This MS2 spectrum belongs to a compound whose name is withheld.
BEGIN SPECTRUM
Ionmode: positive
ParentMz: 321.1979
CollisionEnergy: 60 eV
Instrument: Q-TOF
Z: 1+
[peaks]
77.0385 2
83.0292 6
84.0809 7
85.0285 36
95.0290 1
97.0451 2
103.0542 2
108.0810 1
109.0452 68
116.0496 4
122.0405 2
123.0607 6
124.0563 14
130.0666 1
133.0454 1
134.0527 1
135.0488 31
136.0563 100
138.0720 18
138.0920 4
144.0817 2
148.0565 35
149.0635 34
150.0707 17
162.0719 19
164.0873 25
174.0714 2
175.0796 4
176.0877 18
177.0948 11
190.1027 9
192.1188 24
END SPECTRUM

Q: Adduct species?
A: [M+H]+
Q: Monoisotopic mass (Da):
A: 320.1900
Q: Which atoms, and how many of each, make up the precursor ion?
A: C18H26FN2O2+
Q: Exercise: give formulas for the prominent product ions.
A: 136.0563 C8H7FN+, 109.0452 C7H6F+, 85.0285 C4H5O2+
Q: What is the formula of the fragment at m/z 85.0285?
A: C4H5O2+
Q: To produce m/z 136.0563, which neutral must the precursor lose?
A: C10H19NO2
Q: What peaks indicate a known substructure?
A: 109.0452 = fluorobenzyl
Q: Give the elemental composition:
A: C18H25FN2O2
Q: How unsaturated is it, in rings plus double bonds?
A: 7
Q: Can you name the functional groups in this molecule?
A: amide; aniline nitrogen; benzene ring; piperidine; aryl fluoride
Q: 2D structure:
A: C1CC(NC(=O)C2CC2OCC)CN(c2ccc(F)cc2C)C1
